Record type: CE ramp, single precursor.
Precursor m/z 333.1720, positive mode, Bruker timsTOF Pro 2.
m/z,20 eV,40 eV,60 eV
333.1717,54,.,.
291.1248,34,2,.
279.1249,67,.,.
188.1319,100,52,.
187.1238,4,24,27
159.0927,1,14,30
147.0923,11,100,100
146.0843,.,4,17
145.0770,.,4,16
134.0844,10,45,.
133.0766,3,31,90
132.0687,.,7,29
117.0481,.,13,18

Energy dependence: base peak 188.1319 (C12H16N2+) at low CE -> 147.0923 (C9H11N2+) at high CE.
Q: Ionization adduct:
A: [M+H]+
Q: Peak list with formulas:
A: 291.1248 C17H15N4O+; 279.1249 C16H15N4O+; 188.1319 C12H16N2+; 187.1238 C12H15N2+; 159.0927 C10H11N2+; 147.0923 C9H11N2+; 146.0843 C9H10N2+; 145.0770 C9H9N2+
Q: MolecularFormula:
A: C20H20N4O
Q: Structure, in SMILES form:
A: Cc1nc(C(=O)N2CCN(CC3CC3)c3ccccc32)ccc1C#N
